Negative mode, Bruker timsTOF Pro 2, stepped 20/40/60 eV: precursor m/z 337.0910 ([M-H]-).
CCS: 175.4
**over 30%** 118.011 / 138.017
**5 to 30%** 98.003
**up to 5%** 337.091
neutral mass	338.0979
candidate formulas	C18H12F2N4O (+1.1 ppm), C13H18F3N2O3P (-7.2 ppm), C18H17F3OS (+9.0 ppm), C9H15F5N4O4 (-9.1 ppm); 88 CHNOPSFCl formulas within 10 ppm
formula	C18H12F2N4O
precursor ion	C18H11F2N4O-
smiles	Cc1ccccc1-n1nccc1NC(=O)c1c(F)cc(C#N)cc1F
